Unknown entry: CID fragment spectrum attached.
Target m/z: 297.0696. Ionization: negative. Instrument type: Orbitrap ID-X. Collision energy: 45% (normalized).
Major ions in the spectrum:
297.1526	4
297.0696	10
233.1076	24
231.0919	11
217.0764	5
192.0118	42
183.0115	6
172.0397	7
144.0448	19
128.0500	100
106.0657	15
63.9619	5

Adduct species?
[M-H]-
What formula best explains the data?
C16H14N2O2S
Annotated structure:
Cc1ccccc1NS(=O)(=O)c1cccc2ncccc12
